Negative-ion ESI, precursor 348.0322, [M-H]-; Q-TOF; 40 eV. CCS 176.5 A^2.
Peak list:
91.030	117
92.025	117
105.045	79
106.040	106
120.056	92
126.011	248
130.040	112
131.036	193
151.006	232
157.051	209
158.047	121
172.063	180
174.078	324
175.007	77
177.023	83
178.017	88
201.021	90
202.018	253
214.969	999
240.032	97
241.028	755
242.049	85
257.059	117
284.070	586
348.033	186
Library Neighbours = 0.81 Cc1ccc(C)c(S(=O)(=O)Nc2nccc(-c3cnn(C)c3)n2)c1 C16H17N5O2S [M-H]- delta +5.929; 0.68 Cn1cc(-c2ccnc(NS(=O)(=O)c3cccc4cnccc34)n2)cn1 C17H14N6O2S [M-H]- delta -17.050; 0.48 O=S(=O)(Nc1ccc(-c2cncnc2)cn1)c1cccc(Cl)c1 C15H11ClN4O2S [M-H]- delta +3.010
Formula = C14H12ClN5O2S
Precursor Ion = C14H11ClN5O2S-
Fragments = 174.078 C8H8N5-, 172.063 C8H6N5-, 158.047 C7H4N5-, 157.051 C8H5N4-, 130.040 C7H4N3-, 92.025 C4H2N3-
Smiles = Cn1cc(-c2ccnc(NS(=O)(=O)c3ccc(Cl)cc3)n2)cn1
